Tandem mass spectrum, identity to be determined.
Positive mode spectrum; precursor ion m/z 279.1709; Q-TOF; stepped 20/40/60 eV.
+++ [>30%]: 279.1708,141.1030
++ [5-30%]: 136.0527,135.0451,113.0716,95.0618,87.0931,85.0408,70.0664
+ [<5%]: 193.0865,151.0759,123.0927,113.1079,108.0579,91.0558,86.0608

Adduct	[M+H]+
Fragments	141.1030 C7H13N2O+, 136.0527 C8H8O2+, 95.0618 C5H7N2+, 87.0931 C4H11N2+, 85.0408 C3H5N2O+
Formula	C15H22N2O3
Rdbe	6
Groups	amide; methoxy; primary amine; benzene ring; pyrrolidine
Smiles	COc1cc(C)ccc1OCCC(=O)N1CCC(N)C1
